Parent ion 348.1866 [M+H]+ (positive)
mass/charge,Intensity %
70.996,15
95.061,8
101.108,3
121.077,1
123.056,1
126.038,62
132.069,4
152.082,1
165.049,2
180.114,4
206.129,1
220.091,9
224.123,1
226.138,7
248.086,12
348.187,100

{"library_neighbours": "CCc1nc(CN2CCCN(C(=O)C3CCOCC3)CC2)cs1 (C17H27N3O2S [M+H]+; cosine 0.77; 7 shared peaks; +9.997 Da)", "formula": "C17H25N5OS", "fragments": "248.086 C12H14N3OS+; 226.138 C11H20N3S+; 220.091 C11H14N3S+; 126.038 C6H8NS+; 95.061 C5H7N2+", "smiles": "CCc1nc(CN2CCCN(C(=O)Cn3cc(C)cn3)CC2)cs1", "instrument": "Bruker timsTOF Pro 2", "collision_energy": "stepped 20/40/60 eV", "ccs": "177.2"}
